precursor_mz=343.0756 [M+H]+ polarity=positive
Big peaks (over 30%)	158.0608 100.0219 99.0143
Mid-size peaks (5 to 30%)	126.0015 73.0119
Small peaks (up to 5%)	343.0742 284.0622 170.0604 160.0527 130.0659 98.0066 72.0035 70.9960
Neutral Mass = 342.0674
Candidate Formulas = C17H11F5O2 (+1.2 ppm), C17H14N2O4S (+2.6 ppm), C7H18ClF2N4O5P (+3.5 ppm), C8H13F3N8S2 (+7.8 ppm), C16H17F2O2PS (+8.3 ppm); 112 CHNOPSFCl formulas within 10 ppm
Formula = C17H14N2O4S
Rdbe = 12
Smiles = Cc1ncsc1C(=O)Nc1ccc(OCC(=O)O)c2ccccc12
Instrument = Bruker timsTOF Pro 2
Collision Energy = 40 eV
Ccs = 174.6
